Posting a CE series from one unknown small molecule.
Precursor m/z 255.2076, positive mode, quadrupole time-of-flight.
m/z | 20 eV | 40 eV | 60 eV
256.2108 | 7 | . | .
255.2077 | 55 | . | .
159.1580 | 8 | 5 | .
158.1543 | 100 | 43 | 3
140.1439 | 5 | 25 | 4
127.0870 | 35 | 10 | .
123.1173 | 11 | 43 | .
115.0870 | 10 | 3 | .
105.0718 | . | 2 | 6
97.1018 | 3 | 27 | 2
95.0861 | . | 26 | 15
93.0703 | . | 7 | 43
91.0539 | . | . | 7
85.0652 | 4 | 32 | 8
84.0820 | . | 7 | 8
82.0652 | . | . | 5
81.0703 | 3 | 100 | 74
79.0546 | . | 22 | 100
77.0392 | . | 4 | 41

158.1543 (C9H20NO+) dominates at low energy and 79.0546 (C6H7+) at high energy.
1. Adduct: [M+H]+
2. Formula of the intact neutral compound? C14H26N2O2
3. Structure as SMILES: CC(C)(C)C1OCCC1CNC(=O)NCC1CC1
